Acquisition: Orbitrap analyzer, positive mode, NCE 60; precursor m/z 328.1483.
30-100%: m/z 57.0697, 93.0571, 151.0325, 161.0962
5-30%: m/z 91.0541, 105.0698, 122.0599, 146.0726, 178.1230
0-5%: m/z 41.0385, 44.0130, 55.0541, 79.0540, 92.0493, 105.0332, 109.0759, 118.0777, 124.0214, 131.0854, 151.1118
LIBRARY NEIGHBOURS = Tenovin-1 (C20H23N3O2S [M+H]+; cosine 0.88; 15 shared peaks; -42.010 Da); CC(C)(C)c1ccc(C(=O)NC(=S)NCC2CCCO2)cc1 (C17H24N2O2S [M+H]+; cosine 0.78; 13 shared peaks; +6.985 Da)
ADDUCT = [M+H]+
FORMULA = C18H21N3OS
PRECURSOR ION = C18H22N3OS+
FRAGMENTS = 161.0962 C11H13O+; 151.0325 C7H7N2S+; 93.0571 C6H7N+
SMILES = CC(C)(C)c1ccc(C(=O)NC(=S)Nc2ccc(N)cc2)cc1
NAME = Tenovin-3
